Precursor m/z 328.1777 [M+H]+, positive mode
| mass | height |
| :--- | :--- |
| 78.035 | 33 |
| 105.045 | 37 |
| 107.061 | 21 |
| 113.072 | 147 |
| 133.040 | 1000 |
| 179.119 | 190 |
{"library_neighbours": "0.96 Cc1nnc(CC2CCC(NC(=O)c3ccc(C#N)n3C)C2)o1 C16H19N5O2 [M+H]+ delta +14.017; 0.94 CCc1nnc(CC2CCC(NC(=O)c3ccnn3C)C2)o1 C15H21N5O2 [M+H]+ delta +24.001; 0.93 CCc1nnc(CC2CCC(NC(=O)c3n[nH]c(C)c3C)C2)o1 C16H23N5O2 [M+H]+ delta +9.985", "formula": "C17H21N5O2", "fragments": "179.119 C10H15N2O+; 133.040 C7H5N2O+; 113.072 C5H9N2O+", "smiles": "CCc1nnc(CC2CCC(NC(=O)c3ccc(C#N)n3C)C2)o1", "name": "5-cyano-N-[(1S,3R)-3-[(5-ethyl-1,3,4-oxadiazol-2-yl)methyl]cyclopentyl]-1-methyl-1H-pyrrole-2-carboxamide", "instrument": "Bruker timsTOF Pro 2", "collision_energy": "40 eV", "ccs": "182.5"}
